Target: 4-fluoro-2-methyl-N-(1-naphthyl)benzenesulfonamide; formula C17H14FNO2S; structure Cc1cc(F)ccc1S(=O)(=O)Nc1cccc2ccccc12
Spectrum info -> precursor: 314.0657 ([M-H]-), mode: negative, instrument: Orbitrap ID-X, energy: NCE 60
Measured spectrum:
# s above 30% of base peak
154.996	141.058	142.065
# m 5-30%
140.050	127.002	109.045	173.007	142.996
